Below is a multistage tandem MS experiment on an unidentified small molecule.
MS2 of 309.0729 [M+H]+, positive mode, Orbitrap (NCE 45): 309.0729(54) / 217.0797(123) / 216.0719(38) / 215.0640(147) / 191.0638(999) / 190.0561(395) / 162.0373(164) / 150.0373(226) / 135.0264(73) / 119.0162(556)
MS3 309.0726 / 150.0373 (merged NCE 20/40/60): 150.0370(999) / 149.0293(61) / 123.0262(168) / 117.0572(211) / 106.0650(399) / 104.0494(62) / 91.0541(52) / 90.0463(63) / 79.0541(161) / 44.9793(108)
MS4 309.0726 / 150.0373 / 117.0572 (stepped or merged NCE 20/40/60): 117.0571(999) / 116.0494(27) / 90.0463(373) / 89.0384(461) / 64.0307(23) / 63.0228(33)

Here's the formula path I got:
C14H17N2O2S2+, minus C6H9NO2S gives C8H8NS+, minus HS gives C8H7N+
Composition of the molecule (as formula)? C14H16N2O2S2. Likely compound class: Amines. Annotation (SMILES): s1cc(-c2ccccc2)nc1N(C)C1CCS(=O)(=O)C1.
